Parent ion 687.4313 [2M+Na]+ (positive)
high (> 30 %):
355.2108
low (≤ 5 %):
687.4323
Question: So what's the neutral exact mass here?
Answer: 332.2212
Question: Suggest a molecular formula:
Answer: C18H28N4O2
Question: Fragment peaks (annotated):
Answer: 355.2108 C18H28N4NaO2+
Question: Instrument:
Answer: Bruker timsTOF Pro 2
Question: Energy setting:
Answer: stepped 20/40/60 eV
Question: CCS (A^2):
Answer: 273.7
